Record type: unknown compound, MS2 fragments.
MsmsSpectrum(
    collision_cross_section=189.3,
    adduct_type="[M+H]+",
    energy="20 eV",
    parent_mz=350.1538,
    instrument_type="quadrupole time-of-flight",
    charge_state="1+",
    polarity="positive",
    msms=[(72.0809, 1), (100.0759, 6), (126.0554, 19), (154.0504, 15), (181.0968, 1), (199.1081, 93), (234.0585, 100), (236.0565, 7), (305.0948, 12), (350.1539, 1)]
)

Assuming [M+H]+, what neutral mass results? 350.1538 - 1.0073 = 349.1465 Da.
Exam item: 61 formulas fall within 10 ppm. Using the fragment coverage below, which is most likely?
C10H23N9OS2 -0.5 ppm, 97%
C15H17F2N7O +0.7 ppm, 97%
C17H23N3O3S +1.5 ppm, 97%
C13H23N3O8 -5.7 ppm, 97%
Although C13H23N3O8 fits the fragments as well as C17H23N3O3S does, the formula is C17H23N3O3S (+1.5 ppm, RDBE 8).
Which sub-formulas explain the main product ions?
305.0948 C15H17N2O3S+, loss of dimethylamine or ethylamine (C2H7N)
234.0585 C12H12NO2S+, loss of C5H12N2O
199.1081 C9H15N2O3+, loss of C8H9NS
154.0504 C7H8NO3+, loss of C10H16N2S
126.0554 C6H8NO2+, loss of C11H16N2OS
100.0759 C5H10NO+, loss of C12H14N2O2S
Portions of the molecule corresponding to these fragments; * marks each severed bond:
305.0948 *C(=O)C(C)NC(=O)CCC(=O)N1CCSc2ccccc21
234.0585 *C(=O)CCC(=O)N1CCSc2ccccc21
199.1081 *C(=O)CCC(=O)NC(C)C(=O)NCC
154.0504 *C(=O)CCC(=O)NC(C)C(*)=O
The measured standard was 4-(3,4-dihydro-2H-1,4-benzothiazin-4-yl)-N-[1-(ethylcarbamoyl)ethyl]-4-oxobutanamide (C17H23N3O3S), SMILES CCNC(=O)C(C)NC(=O)CCC(=O)N1CCSc2ccccc21.
